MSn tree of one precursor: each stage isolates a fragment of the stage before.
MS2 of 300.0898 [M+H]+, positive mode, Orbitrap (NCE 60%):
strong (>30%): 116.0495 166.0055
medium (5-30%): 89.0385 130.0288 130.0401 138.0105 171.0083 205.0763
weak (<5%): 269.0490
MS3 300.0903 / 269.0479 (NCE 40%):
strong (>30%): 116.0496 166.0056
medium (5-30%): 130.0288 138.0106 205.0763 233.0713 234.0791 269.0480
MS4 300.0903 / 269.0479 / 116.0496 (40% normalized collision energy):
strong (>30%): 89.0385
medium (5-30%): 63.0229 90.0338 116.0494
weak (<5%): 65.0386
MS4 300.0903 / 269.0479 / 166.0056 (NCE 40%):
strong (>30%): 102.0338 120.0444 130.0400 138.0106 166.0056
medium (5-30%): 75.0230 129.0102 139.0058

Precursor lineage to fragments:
C16H15ClN3O+, minus CH5N gives C15H10ClN2O+, minus C7H4ClNO gives C8H6N+
C16H15ClN3O+, minus CH5N gives C15H10ClN2O+, minus C7H5N gives C8H5ClNO+
1. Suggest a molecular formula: C16H14ClN3O
2. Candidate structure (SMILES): CNC(=O)c1cc(Cl)ccc1NCc1ccc(C#N)cc1
